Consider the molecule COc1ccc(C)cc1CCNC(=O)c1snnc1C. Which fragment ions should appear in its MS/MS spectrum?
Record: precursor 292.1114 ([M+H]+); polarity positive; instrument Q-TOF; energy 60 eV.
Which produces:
77.039 25
91.054 92
101.017 100
103.055 20
104.062 18
115.054 39
117.070 46
134.074 22
CCS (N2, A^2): 168.0
